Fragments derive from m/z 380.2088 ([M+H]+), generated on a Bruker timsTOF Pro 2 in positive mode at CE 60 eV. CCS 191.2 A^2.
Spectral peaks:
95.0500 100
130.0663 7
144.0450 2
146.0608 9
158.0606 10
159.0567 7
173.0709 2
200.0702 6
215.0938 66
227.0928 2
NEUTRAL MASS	379.2008
PRECURSOR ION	C21H26N5O2+
FRAGMENTS	215.0938 C11H11N4O+, 130.0663 C9H8N+, 95.0500 C6H7O+
FORMULA	C21H25N5O2
RDBE	12
GROUPS	tertiary amine, benzene ring, furan, pyrimidine
SMILES	Cc1ccc2c(c1)c(=O)n(C)c1nnc(CN(Cc3ccc(C)o3)C(C)C)n21
